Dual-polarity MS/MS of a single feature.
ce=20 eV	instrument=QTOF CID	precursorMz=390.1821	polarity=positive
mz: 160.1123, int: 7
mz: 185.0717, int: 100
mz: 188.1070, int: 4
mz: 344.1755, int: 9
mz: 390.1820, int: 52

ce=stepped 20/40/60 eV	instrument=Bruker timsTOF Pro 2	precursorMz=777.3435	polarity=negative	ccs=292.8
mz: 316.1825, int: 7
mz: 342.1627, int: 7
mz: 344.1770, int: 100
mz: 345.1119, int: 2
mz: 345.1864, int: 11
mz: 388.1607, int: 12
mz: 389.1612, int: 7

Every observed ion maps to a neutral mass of 389.1748 from 390.1821 as [M+H]+, 389.1754 from 777.3435 as [2M-H]-.
1. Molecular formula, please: C23H23N3O3
2. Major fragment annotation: from the [2M-H]- precursor, 344.1770 C22H22N3O-; 342.1627 C22H20N3O-; 316.1825 C21H22N3-
3. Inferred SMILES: Cc1ccnn1-c1ccc(C(=O)N2CCC(C(=O)O)(c3ccccc3)CC2)cc1
